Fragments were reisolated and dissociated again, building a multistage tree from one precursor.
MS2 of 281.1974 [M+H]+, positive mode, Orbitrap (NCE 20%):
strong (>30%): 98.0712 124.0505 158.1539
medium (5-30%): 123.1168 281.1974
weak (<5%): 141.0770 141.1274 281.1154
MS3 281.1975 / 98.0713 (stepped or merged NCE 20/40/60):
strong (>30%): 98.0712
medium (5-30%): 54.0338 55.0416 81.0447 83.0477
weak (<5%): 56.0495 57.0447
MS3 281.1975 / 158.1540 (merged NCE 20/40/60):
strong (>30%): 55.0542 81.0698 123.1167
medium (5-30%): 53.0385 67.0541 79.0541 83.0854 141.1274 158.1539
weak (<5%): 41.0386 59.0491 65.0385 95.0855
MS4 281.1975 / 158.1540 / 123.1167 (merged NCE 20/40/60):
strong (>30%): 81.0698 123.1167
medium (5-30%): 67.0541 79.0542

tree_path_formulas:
C14H25N4O2+, minus C10H17NO2 gives C4H8N3+
C14H25N4O2+, minus C5H5N3O gives C9H20NO+, minus H5NO gives C9H15+
Molecular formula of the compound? C14H24N4O2. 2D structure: Cn1nccc1NC(=O)NC(C)(CO)C1CCCCC1.
